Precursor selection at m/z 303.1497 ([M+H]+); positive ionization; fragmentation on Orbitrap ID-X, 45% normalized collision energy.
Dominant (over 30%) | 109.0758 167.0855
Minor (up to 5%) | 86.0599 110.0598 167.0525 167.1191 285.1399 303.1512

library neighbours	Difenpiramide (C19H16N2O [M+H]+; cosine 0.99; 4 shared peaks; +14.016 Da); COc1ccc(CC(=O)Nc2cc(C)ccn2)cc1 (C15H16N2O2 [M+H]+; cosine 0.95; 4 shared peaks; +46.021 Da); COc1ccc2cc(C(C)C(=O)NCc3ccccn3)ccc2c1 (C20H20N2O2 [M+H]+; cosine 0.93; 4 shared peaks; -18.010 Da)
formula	C20H18N2O
groups	amide; benzene ring; pyridine
smiles	c1(C)ccc(NC(=O)Cc2ccc(-c3ccccc3)cc2)nc1
